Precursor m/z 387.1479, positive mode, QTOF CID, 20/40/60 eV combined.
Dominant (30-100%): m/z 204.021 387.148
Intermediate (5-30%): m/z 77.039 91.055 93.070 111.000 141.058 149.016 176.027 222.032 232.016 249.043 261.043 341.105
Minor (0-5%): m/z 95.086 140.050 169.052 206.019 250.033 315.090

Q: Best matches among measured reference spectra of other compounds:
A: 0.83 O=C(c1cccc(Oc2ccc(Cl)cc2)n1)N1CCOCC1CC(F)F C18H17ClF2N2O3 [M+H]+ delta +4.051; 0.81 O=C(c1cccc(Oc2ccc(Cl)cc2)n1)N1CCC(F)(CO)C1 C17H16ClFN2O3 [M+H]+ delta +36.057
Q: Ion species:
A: [M+H]+
Q: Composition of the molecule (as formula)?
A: C21H23ClN2O3
Q: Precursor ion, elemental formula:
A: C21H24ClN2O3+
Q: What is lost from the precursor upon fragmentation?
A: C2H6O (ethanol) to 341.105
Q: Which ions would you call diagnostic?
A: 77.039 = phenyl
Q: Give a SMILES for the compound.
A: CCOC1CC2(CCN(C(=O)c3cccc(Oc4ccc(Cl)cc4)n3)C2)C1
Q: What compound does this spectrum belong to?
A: 6-[6-(4-chlorophenoxy)pyridine-2-carbonyl]-2-ethoxy-6-azaspiro[3.4]octane
